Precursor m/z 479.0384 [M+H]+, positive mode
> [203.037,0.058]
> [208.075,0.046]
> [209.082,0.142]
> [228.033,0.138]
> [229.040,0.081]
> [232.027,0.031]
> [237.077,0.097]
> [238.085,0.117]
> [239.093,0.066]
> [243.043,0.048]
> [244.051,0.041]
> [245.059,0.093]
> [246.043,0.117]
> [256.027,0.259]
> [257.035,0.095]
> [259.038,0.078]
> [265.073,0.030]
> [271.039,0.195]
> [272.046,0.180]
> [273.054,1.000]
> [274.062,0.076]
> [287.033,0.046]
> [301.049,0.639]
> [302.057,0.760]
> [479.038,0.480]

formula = C20H13ClF2N4O4S
smiles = COc1ncc(-c2ccc3ncc(Cl)c(=O)n3c2)cc1NS(=O)(=O)c1ccc(F)cc1F
name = PI3K/mTOR Inhibitor-2
instrument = Orbitrap ID-X
collision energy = stepped or merged NCE 15/20/60
